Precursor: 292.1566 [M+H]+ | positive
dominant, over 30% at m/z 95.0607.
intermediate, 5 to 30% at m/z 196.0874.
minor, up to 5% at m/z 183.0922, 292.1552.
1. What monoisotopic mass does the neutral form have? 291.1484
2. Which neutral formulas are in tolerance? C16H22ClN3 (-3.1 ppm), C17H17N5 (+3.2 ppm), C11H19F2N5O2 (-4.7 ppm), C9H21N7O2S (+5.4 ppm); 17 CHNOPSFCl formulas within 10 ppm
3. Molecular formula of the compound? C17H17N5
4. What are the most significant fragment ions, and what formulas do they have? 196.0874 C12H10N3+; 183.0922 C12H11N2+; 95.0607 C5H7N2+
5. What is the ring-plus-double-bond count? 12
6. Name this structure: 4-{ethyl[(1-methyl-1H-pyrazol-4-yl)methyl]amino}quinoline-3-carbonitrile
7. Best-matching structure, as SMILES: CCN(Cc1cnn(C)c1)c1c(C#N)cnc2ccccc12
8. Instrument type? Bruker timsTOF Pro 2
9. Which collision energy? 20 eV
10. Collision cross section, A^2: 170.7
